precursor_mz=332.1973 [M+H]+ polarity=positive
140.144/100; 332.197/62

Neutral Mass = 331.1896
Formula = C18H25N3O3
Smiles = CC(C)C(C(=O)Nc1ccc2c(c1)NC(=O)CO2)N1CCCCC1
Instrument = Bruker timsTOF Pro 2
Collision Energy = 20 eV
Ccs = 187.2
